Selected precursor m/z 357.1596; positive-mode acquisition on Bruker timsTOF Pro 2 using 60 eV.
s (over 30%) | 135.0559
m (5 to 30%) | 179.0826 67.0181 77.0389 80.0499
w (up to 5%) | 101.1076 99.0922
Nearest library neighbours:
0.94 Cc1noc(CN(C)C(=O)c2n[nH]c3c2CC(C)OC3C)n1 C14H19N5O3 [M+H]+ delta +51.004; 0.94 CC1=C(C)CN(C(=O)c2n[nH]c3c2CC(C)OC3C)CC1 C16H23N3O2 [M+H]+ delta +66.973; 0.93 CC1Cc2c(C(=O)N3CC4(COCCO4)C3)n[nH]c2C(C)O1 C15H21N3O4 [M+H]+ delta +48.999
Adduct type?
[M+H]+
Possible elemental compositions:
C15H24N4O4S (+1.4 ppm), C13H29N2O5PS (-3.2 ppm), C15H29FO4S2 (+9.0 ppm); 66 CHNOPSFCl formulas within 10 ppm
Q: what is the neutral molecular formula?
C15H24N4O4S
What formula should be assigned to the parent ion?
C15H25N4O4S+
Peak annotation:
179.0826 C9H11N2O2+; 135.0559 C7H7N2O+; 101.1076 C5H13N2+; 80.0499 C5H6N+; 67.0181 C4H3O+
DBE:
6
Give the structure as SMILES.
CC1Cc2c(C(=O)N3CCCN(S(C)(=O)=O)CC3)n[nH]c2C(C)O1
